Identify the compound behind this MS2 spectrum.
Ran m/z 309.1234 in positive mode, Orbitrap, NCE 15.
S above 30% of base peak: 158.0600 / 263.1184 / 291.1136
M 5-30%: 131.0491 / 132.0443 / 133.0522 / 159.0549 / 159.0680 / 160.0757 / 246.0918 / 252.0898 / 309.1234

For [M+H]+ the neutral molecule weighs 309.1234 - 1.0073 = 308.1161.
We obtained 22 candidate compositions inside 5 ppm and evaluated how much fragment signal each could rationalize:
C18H16N2O3 +0.1 ppm, 100%
C9H18FN6O3P -0.3 ppm, 91%
C8H14F2N8O3 +1.4 ppm, 97%
C15H17FN2O4 -3.6 ppm, 96%
Note: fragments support C18H16N2O3 best. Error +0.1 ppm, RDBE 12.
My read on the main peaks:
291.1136 C18H15N2O2+, loss of water (H2O)
263.1184 C17H15N2O+, loss of CH2O2
252.0898 C15H12N2O2+, loss of C3H5O
160.0757 C10H10NO+, loss of C8H7NO2
159.0680 C10H9NO+, loss of C8H8NO2
158.0600 C10H8NO+, loss of C8H9NO2
133.0522 C8H7NO+, loss of C10H10NO2
Which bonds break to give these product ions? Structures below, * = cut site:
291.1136 *C(C(=O)NN=Cc1ccccc1OCC#C)c1ccccc1
252.0898 *c1ccccc1C=NNC(=O)C(O)c1ccccc1
160.0757 *N=Cc1ccccc1OCC#C
159.0680 *N=Cc1ccccc1OCC#C
Correct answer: C#CCOc1ccccc1C=NNC(=O)C(O)c1ccccc1 with formula C18H16N2O3
